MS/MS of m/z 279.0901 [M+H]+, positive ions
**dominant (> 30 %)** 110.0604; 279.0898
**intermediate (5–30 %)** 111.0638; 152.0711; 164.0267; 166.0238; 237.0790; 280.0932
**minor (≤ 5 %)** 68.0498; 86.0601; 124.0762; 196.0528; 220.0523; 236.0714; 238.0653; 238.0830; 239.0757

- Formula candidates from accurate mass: C7H15ClN8S (-0.2 ppm), C14H15ClN2O2 (+2.2 ppm), C7H12ClFN8O (+7.8 ppm); 39 CHNOPSFCl formulas within 10 ppm
- Determine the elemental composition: C14H15ClN2O2
- For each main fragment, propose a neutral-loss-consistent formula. 237.0790 C12H14ClN2O+, 236.0714 C12H13ClN2O+, 164.0267 C9H7ClN+, 152.0711 C8H10NO2+, 110.0604 C6H8NO+
- Compute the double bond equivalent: 8
- Annotated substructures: amide, benzene ring, aryl chloride
- In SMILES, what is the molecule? Cc1noc(C)c1CCC(=O)Nc1ccc(Cl)cc1
- Instrument: Bruker timsTOF Pro 2
- Collision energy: 20 eV
- CCS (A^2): 168.7
